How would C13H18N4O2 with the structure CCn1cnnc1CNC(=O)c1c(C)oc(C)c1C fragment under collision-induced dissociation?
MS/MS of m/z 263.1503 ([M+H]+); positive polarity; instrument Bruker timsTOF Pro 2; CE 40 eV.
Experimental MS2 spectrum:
msms = {137.0601: 100, 95.0494: 16, 109.0654: 16, 67.0546: 11, 81.0705: 3}
Ion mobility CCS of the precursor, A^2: 164.2
